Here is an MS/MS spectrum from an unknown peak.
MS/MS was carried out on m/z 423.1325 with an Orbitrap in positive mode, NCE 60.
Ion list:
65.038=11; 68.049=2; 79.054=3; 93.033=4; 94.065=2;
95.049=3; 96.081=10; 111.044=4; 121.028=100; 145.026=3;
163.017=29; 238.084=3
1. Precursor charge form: [M+H]+
2. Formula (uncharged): C21H18F4N2O3
3. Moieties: amide, lactam, benzene ring, piperidine, aryl fluoride
4. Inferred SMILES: O=C1NCC2(CCN(C(=O)C(F)(F)c3cc(F)cc(F)c3)CC2)Oc2ccccc21
